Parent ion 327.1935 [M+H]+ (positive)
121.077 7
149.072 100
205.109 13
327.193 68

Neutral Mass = 326.1855
Formula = C17H22N6O
Precursor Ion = C17H23N6O+
Fragments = 205.109 C10H13N4O+; 149.072 C8H9N2O+; 121.077 C7H9N2+
Smiles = Cn1ncc(C(=O)N2CCCC(c3ccnc(N)n3)C2)c1C1CC1
Name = 4-[1-(5-cyclopropyl-1-methyl-1H-pyrazole-4-carbonyl)piperidin-3-yl]pyrimidin-2-amine
Instrument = Bruker timsTOF Pro 2
Collision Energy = 20 eV
Ccs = 174.2
